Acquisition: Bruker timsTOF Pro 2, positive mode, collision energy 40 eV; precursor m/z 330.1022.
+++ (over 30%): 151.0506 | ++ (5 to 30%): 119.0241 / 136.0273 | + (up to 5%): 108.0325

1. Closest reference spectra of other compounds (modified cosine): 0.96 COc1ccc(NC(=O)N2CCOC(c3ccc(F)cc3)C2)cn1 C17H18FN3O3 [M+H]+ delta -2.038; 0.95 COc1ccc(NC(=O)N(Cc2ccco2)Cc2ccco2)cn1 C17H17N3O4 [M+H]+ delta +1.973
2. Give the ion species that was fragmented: [M+H]+
3. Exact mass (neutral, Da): 329.0946
4. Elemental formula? C15H15N5O2S
5. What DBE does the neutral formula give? 11
6. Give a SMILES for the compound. COc1ccc(NC(=O)Nc2sc3c(c2C#N)CCNC3)cn1
